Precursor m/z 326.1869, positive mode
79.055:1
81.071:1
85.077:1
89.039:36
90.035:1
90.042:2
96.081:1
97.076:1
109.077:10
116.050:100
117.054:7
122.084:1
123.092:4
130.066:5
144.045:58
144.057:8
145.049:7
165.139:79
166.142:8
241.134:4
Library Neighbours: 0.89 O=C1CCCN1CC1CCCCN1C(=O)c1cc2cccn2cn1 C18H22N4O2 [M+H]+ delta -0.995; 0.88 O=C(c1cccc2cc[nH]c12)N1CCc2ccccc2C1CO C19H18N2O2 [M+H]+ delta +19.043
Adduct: [M+H]+
Formula: C19H23N3O2
Fragments: 165.139 C10H17N2+; 144.045 C9H6NO+; 116.050 C8H6N+
Smiles: N#CCc1ccc(C(=O)N2CCCCC2CN2CCCC2=O)cc1
Instrument: Bruker timsTOF Pro 2
Collision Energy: 60 eV
Ccs: 184.1
